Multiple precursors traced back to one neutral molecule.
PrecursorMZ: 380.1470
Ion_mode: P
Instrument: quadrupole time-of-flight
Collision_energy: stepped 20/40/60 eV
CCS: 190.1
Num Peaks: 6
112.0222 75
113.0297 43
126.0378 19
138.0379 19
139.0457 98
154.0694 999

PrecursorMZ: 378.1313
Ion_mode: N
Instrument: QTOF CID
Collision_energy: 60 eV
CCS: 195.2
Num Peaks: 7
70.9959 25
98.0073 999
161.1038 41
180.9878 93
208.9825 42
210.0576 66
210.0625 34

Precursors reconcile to 379.1397 from 380.1470 as [M+H]+, 379.1386 from 378.1313 as [M-H]-.
- Which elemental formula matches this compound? C18H25N3O2S2
- Note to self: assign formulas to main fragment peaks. from the [M+H]+ precursor, 154.0694 C8H12NS+; 139.0457 C7H9NS+; 113.0297 C5H7NS+; 112.0222 C5H6NS+
- What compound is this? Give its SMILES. CCC(C)(NS(=O)(=O)c1ccc2c(c1)N(C)CCC2)c1nc(C)cs1
